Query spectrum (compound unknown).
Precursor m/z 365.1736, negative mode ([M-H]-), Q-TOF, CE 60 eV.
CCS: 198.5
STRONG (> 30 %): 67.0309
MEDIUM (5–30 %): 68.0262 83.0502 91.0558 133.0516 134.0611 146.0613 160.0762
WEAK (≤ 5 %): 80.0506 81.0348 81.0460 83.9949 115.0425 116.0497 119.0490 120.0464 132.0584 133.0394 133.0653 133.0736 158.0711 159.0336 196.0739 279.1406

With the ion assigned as [M-H]-, the free molecule has mass 365.1736 + 1.0073 = 366.1809.
Of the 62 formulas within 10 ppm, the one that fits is C19H22N6O2 (+1.2 ppm, RDBE 12).
Annotated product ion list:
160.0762 C10H10NO-, loss of C9H11N5O
146.0613 C9H8NO-, loss of C10H13N5O
91.0558 C7H7-, loss of C12H14N6O2
68.0262 C2H2N3-, loss of C17H19N3O2
67.0309 C3H3N2-, loss of C16H18N4O2
Each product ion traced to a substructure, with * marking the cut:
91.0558 *Cc1ccc(*)cc1
68.0262 *n1ccnn1
67.0309 *n1cccn1
ID: O=C(NC1CC(Cn2cccn2)CC1O)c1ccc(Cn2ccnn2)cc1  FORMULA: C19H22N6O2
